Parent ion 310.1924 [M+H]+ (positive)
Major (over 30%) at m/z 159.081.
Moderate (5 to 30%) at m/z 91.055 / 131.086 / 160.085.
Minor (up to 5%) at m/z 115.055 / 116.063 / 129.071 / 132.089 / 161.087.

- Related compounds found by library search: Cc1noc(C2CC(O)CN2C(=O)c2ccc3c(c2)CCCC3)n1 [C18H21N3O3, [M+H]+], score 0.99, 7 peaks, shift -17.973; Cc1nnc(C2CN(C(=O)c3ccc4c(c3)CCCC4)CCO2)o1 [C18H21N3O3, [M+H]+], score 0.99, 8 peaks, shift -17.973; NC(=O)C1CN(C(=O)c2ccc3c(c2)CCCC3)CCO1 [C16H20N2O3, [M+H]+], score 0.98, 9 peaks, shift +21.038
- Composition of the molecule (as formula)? C19H23N3O
- Rings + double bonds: 10
- Identify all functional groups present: amide; benzene ring; piperidine; pyrazole
- Annotation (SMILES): O=C(c1ccc2c(c1)CCCC2)N1CCCC(c2ccn[nH]2)C1
- Which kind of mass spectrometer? Bruker timsTOF Pro 2
- Collision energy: 40 eV
- Collision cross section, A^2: 177.5
